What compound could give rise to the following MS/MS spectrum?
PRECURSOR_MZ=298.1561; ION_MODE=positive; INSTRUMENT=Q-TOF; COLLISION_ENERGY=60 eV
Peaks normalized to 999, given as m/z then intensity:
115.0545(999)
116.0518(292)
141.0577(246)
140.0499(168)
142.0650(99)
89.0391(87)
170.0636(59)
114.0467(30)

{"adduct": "[M+H]+", "precursor_ion": "C17H20N3O2+", "fragments": "142.0650 C10H8N+; 141.0577 C10H7N+; 140.0499 C10H6N+; 116.0518 C8H6N+; 115.0545 C9H7+; 114.0467 C9H6+; 89.0391 C7H5+", "formula": "C17H19N3O2", "rdbe": "10", "smiles": "NC(=O)C1CN(C(=O)c2ccc(C3(C#N)CC3)cc2)CC1C"}
